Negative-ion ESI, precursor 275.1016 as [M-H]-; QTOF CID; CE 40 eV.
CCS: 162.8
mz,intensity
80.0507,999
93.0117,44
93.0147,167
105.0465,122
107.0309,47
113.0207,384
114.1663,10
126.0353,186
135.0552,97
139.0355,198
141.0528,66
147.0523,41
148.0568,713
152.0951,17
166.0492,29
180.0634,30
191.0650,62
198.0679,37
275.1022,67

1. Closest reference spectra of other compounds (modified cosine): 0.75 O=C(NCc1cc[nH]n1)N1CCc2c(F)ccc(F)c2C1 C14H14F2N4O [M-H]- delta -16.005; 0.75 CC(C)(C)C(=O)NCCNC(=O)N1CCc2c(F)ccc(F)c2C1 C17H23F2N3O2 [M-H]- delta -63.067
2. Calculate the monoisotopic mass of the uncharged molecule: 276.1074
3. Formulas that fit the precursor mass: C12H15F3N2O2 (+1.1 ppm), C14H19ClF2O (-1.4 ppm), C15H14F2N2O (+5.3 ppm), C11H21N2O2PS (+9.9 ppm); 24 CHNOPSFCl formulas within 10 ppm
4. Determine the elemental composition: C15H14F2N2O
5. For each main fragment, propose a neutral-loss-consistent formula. 148.0568 C9H7FN-; 113.0207 C6H3F2-; 80.0507 C5H6N-
6. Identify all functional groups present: amide, benzene ring, aryl fluoride
7. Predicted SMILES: Cc1[nH]ccc1C(=O)N1CCc2c(F)ccc(F)c2C1
